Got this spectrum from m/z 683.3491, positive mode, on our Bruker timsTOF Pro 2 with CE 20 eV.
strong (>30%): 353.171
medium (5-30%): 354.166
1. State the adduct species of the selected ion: [2M+Na]+
2. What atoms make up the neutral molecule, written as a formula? C16H22N6O2
